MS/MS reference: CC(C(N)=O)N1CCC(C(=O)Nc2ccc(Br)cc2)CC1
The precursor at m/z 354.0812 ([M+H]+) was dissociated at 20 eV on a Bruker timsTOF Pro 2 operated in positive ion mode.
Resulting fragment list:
mz = np.array([138.092,155.118,183.113,309.060,354.082])
i = np.array([0.054,0.089,0.761,0.891,1.000])
ion = ["C8H12NO+","C8H15N2O+","C9H15N2O2+","C14H18BrN2O+","C15H21BrN3O2+"]
Collision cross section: 181.6
